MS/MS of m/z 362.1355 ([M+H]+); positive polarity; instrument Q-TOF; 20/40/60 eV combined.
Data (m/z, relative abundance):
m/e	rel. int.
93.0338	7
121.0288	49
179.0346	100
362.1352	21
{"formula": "C17H19N3O6", "smiles": "CCN1C(=O)C2CN(C(=O)c3ccc(OCC(=O)O)cc3)CCN2C1=O"}
